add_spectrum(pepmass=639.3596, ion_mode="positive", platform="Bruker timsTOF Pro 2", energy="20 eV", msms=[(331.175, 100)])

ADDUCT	[2M+Na]+
FORMULA	C15H24N4O3
PRECURSOR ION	C30H48N8NaO6+
